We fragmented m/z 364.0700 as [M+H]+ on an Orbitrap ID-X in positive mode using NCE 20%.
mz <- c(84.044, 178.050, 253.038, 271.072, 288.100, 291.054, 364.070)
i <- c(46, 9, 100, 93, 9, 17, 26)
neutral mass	363.0622
precursor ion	C16H15ClN3O5+
formula	C16H14ClN3O5
groups	amide; imide; benzene ring
name	TNF-alpha-IN-1
smiles	O=C(CCl)NCc1cccc2c1C(=O)N(C1CCC(=O)NC1=O)C2=O
